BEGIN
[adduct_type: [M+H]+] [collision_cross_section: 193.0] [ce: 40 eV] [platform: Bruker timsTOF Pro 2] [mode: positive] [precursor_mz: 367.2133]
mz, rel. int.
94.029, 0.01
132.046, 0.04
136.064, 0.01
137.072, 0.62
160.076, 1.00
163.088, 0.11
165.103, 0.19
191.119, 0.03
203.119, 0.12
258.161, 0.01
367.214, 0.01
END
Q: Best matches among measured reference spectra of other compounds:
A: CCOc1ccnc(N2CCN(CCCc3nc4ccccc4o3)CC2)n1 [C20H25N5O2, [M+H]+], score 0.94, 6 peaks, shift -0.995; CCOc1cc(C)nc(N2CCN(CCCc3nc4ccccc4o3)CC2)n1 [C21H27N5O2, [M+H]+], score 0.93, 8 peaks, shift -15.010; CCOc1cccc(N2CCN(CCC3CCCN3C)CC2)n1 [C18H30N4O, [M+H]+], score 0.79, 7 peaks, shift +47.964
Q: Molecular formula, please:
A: C21H26N4O2
Q: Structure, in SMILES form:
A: CCOc1cccc(N2CCN(CCCc3nc4ccccc4o3)CC2)n1
